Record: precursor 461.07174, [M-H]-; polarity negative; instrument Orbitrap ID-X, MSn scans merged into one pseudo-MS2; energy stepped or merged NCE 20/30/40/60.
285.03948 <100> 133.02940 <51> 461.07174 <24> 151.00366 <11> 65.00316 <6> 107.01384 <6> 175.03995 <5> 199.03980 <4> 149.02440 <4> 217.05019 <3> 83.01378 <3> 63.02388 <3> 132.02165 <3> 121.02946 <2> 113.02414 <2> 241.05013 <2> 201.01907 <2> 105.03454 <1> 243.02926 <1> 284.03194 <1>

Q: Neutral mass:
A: 462.0798
Q: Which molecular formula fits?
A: C21H18O12
Q: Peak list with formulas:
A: 285.03948 C15H9O6-; 175.03995 C10H7O3-; 151.00366 C7H3O4-; 149.02440 C8H5O3-; 133.02940 C8H5O2-; 107.01384 C6H3O2-; 65.00316 C4HO-
Q: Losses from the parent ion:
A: C6H8O6 (an anhydro-hexuronic acid) to 285.03948
Q: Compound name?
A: Luteolin 3'-o-glucuronide
Q: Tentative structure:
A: O=C(O)C1OC(Oc2cc(-c3cc(=O)c4c(O)cc(O)cc4o3)ccc2O)C(O)C(O)C1O
Q: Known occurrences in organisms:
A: Salvia officinalis, Salvia rosmarinus, Melissa officinalis, Marchantia berteroana
